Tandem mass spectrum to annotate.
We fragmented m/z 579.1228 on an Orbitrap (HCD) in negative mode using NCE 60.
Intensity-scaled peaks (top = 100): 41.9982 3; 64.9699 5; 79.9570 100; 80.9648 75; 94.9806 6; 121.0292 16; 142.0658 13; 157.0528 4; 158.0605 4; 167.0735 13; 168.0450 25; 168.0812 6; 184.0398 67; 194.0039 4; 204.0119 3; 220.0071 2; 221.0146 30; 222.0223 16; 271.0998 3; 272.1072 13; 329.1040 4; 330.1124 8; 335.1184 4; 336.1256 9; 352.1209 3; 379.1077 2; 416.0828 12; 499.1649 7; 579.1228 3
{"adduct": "[M-H]-", "formula": "C32H24N2O7S", "name": "DRI-C21045", "smiles": "COC(=O)c1ccc(C(=O)Nc2ccc(-c3ccc(C(=O)Nc4cccc5cccc(S(=O)(=O)O)c45)cc3)cc2)cc1"}
